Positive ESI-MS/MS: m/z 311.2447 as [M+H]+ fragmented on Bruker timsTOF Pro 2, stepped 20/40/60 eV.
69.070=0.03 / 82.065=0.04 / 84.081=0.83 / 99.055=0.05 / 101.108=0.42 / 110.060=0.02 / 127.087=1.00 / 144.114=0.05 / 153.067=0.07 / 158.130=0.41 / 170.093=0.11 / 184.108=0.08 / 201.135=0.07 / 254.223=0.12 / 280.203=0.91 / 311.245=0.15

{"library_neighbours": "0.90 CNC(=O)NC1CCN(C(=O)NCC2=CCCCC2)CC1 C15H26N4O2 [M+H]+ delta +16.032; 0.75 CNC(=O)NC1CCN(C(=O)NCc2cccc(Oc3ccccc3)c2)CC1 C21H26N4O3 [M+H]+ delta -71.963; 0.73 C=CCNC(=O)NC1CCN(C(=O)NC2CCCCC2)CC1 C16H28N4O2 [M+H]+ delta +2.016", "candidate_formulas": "C9H30N10S (-0.4 ppm), C16H30N4O2 (+1.8 ppm), C13H31FN4O3 (-1.9 ppm), C9H27FN10O (+6.7 ppm), C14H29F3N4 (+9.6 ppm); 7 CHNOPSFCl formulas within 10 ppm", "formula": "C16H30N4O2", "fragments": "280.203 C15H26N3O2+, 158.130 C7H16N3O+, 127.087 C6H11N2O+, 101.108 C5H13N2+, 84.081 C5H10N+", "neutral_losses": "CH5N (methylamine) to 280.203", "smiles": "CNC(=O)NC1CCN(C(=O)NC2CCCCCCC2)CC1", "name": "N-cyclooctyl-4-[(methylcarbamoyl)amino]piperidine-1-carboxamide"}
